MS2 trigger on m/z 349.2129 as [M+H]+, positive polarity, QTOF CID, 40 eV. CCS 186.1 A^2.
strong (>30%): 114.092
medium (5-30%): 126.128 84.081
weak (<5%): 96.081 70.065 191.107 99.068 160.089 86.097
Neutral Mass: 348.2049
Precursor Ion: C19H29N2O4+
Fragments: 114.092 C6H12NO+, 96.081 C6H10N+, 84.081 C5H10N+
Diagnostic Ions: 70.065 = pyrrolinium (proline/pyrrolidine immonium)
Formula: C19H28N2O4
Rdbe: 7
Groups: amide, methoxy, tertiary amine, benzene ring, morpholine, pyrrolidine
Smiles: C1C(C)OCCN1CC(=O)N1CCCC1c1ccc(OC)c(OC)c1
